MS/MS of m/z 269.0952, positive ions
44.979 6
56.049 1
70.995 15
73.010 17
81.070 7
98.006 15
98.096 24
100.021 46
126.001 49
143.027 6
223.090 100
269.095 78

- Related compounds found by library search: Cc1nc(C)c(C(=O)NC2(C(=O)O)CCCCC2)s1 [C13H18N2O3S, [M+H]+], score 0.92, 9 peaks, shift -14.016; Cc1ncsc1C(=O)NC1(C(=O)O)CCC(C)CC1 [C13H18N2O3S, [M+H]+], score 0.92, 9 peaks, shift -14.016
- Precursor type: [M+H]+
- So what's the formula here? C12H16N2O3S
- Identify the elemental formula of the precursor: C12H17N2O3S+
- Main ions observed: 223.090 C11H15N2OS+; 143.027 C5H7N2OS+; 126.001 C5H4NOS+; 100.021 C4H6NS+; 98.096 C6H12N+; 98.006 C4H4NS+; 81.070 C6H9+
- Can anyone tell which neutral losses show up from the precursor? CH2O2 (formic acid (or H2O + CO)) to 223.090
- Structure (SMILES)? Cc1ncsc1C(=O)NC1(C(=O)O)CCCCC1
- Instrument: Orbitrap ID-X
- Energy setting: stepped or merged NCE 20/30/60
